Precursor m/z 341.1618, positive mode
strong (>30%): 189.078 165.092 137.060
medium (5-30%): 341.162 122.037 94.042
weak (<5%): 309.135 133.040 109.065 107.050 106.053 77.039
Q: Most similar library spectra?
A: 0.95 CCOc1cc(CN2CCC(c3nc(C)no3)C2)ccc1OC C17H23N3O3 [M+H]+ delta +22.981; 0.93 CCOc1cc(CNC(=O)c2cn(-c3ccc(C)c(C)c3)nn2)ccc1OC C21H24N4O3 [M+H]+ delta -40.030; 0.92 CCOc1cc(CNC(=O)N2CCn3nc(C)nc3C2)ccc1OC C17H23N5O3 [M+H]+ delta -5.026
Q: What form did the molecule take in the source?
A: [M+H]+
Q: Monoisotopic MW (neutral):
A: 340.1535
Q: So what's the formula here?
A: C18H20N4O3
Q: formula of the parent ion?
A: C18H21N4O3+
Q: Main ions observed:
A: 189.078 C9H9N4O+, 165.092 C10H13O2+, 137.060 C8H9O2+
Q: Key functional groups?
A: methoxy; benzene ring; pyridine
Q: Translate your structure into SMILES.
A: CCOc1cc(CNc2cc(-c3nc(C)no3)ccn2)ccc1OC
Q: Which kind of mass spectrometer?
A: Bruker timsTOF Pro 2
Q: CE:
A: 20/40/60 eV combined
Q: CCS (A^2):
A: 187.3
